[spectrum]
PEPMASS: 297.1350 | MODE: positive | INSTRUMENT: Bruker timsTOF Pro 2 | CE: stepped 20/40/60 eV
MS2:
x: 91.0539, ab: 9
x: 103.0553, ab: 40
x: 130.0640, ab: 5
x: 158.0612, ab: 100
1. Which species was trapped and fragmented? [M+H]+
2. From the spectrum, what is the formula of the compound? C16H16N4O2
3. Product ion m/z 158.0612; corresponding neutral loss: C6H9N3O
4. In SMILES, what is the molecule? Cc1ccc2cc(C(=O)NCc3nnc(C4CC4)o3)[nH]c2c1
